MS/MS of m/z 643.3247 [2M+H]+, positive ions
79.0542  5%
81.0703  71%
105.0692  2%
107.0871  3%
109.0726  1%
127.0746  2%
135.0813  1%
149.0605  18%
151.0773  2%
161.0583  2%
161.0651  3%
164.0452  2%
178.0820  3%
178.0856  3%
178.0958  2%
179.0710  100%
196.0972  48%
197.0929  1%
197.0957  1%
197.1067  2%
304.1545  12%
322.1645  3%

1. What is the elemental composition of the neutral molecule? C17H23NO5
2. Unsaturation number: 7
3. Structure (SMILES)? COc1cc(C(=O)O)ccc1CCNC(=O)C1CCC(O)CC1
4. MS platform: Bruker timsTOF Pro 2
5. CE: 60 eV
6. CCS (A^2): 244.0
